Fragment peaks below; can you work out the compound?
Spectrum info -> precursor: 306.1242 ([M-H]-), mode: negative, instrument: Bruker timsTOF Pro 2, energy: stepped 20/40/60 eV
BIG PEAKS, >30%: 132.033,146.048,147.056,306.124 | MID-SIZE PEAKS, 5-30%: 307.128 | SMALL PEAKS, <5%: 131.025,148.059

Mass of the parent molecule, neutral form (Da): 307.1321. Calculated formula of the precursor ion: C18H16N3O2-. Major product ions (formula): 147.056 C8H7N2O-, 146.048 C8H6N2O-, 132.033 C7H4N2O-, 131.025 C7H3N2O-. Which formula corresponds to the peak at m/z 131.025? C7H3N2O-. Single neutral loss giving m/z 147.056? C10H9NO. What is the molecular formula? C18H17N3O2. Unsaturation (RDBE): 12. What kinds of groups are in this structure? amide; benzene ring; imidazole. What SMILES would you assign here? Cn1c(=O)[nH]c2ccc(C(=O)NCC3Cc4ccccc43)cc21.
